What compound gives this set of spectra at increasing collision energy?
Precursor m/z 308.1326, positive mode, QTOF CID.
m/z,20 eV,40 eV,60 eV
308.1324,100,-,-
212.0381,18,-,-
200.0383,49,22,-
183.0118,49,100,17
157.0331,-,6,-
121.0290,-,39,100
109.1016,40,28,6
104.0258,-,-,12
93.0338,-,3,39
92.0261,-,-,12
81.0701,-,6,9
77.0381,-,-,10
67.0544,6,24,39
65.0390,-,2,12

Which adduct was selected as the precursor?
[M+H]+
What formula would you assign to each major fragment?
212.0381 C9H10NO3S+; 200.0383 C8H10NO3S+; 183.0118 C8H7O3S+; 109.1016 C8H13+; 104.0258 C7H4O+; 93.0338 C6H5O+; 92.0261 C6H4O+; 77.0381 C6H5+
Formula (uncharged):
C16H21NO3S
Predicted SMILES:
CS(=O)(=O)c1ccc(C(=O)NCCC2=CCCCC2)cc1
